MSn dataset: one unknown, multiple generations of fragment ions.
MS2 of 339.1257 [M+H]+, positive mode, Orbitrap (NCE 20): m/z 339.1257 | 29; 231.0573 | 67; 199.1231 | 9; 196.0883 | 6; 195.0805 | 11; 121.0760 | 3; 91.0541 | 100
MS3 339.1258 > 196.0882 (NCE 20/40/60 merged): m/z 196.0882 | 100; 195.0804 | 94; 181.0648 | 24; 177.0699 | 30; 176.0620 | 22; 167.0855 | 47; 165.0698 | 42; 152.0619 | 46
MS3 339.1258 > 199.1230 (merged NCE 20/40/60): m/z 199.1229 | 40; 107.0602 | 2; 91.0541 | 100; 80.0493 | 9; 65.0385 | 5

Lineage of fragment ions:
C20H20ClN2O+ -(C7H5ClO)-> C13H15N2+
Question: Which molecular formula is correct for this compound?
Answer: C20H19ClN2O
Question: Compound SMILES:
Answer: Clc1ccc(OCc2ccccc2)c(CNCc2ccncc2)c1
Question: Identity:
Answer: N-[2-(benzyloxy)-5-chlorobenzyl]-N-(4-pyridinylmethyl)amine
